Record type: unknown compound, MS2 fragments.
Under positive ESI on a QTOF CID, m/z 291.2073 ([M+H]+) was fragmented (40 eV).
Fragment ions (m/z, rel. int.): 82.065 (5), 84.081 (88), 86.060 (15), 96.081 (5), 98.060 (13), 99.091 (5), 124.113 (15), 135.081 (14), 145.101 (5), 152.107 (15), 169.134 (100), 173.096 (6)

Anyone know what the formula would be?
C17H26N2O2
In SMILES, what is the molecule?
Cc1ccc(OCCCC(=O)N2CCCC(N)C2)cc1C
